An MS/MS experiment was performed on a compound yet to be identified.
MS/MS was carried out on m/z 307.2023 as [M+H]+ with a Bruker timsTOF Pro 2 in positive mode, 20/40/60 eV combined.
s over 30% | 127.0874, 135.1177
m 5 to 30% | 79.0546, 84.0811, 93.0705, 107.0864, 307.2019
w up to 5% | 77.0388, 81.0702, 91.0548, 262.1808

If [M+H]+ is correct, the neutral compound is 307.2023 - 1.0073 = 306.1950 Da.
My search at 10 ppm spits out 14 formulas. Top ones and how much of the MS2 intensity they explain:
C10H26N8OS 0.0 ppm, 98%
C17H26N2O3 +2.2 ppm, 100%
C11H27N6O2P +5.6 ppm, 98%
C10H23FN8O2 +7.3 ppm, 98%
C12H24F2N6O -9.6 ppm, 98%
C17H26N2O3 is favoured by the fragmentation data (+2.2 ppm; RDBE 6).
Fragment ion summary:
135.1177 C10H15+, loss of C7H12N2O3
127.0874 C6H11N2O+, loss of C11H16O2
107.0864 C8H11+, loss of C9H16N2O3
93.0705 C7H9+, loss of C10H18N2O3
84.0811 C5H10N+, loss of C12H17NO3
This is (1-carbamoylpyrrolidin-2-yl)methyl adamantane-1-carboxylate (C17H26N2O3): N1(C(N)=O)CCCC1COC(=O)C12CC3CC(CC(C3)C1)C2
